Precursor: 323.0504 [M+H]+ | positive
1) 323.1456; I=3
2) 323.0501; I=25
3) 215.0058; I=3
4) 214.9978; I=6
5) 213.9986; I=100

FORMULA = C13H15BrN4O
GROUPS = amide, pyridine, pyrazole, aryl bromide
SMILES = CCn1ncc(Br)c1C(=O)N(C)c1ccnc(C)c1
INSTRUMENT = Bruker timsTOF Pro 2
COLLISION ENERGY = 20 eV
CCS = 163.7
